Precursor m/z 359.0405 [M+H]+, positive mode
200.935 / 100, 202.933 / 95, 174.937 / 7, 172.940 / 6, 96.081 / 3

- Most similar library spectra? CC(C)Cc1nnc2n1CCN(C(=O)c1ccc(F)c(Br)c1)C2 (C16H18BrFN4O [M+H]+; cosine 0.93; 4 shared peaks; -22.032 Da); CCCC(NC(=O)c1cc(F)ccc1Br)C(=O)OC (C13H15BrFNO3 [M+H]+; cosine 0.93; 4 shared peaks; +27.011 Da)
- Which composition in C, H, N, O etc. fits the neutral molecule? C14H16BrFN2O3
- Output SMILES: NC(=O)CC1(O)CCCN(C(=O)c2cccc(F)c2Br)C1
- Instrument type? Bruker timsTOF Pro 2
- Which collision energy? 40 eV
- CCS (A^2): 164.1
